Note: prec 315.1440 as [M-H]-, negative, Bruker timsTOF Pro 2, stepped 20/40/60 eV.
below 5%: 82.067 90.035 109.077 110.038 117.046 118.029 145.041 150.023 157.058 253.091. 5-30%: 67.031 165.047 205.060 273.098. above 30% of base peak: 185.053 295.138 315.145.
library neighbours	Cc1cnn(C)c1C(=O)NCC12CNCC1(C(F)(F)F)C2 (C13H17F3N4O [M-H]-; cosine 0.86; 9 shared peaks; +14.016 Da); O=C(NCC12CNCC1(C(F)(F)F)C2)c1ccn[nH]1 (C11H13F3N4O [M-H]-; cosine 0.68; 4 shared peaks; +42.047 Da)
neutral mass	316.1511
candidate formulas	C14H19F3N4O (+0.6 ppm), C16H23ClF2N2 (-1.6 ppm), C12H24N6S2 (+2.8 ppm), C13H24ClF3N2O (-5.2 ppm), C16H28O2S2 (-5.7 ppm); 40 CHNOPSFCl formulas within 10 ppm
formula	C14H19F3N4O
fragments	295.138 C14H17F2N4O-, 273.098 C11H12F3N4O-, 185.053 C8H7F2N2O-
smiles	CC(C)n1nccc1C(=O)NCC12CNCC1(C(F)(F)F)C2
